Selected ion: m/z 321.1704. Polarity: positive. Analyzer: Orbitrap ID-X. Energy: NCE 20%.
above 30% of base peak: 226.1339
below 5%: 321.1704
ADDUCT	[M+H]+
FORMULA	C19H20N4O
FRAGMENTS	226.1339 C14H16N3+
SMILES	c1ccc2c(N3CCCC(COc4ccncc4)C3)ncnc2c1
